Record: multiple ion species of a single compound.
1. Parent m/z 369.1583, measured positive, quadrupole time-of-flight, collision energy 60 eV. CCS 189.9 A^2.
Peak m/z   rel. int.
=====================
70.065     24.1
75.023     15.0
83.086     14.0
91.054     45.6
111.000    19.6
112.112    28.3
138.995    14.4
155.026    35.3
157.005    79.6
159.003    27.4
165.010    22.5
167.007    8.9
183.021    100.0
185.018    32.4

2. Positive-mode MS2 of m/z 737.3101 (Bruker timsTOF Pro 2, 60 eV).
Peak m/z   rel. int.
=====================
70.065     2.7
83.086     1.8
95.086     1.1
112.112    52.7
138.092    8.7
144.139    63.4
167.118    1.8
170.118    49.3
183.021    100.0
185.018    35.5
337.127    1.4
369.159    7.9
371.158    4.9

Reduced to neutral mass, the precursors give 368.1510 from 369.1583 as [M+H]+, 368.1514 from 737.3101 as [2M+H]+.
1. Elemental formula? C18H25ClN2O4
2. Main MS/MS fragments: from the [2M+H]+ precursor, 183.021 C9H8ClO2+, 170.118 C9H16NO2+, 144.139 C8H18NO+, 138.092 C8H12NO+, 112.112 C7H14N+
3. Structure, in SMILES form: C1CC(OC)C(C)(C)CN1C(=O)NCc1cc(Cl)c2c(c1)OCCO2
4. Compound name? N-[(8-chloro-2,3-dihydro-1,4-benzodioxin-6-yl)methyl]-4-methoxy-3,3-dimethylpiperidine-1-carboxamide
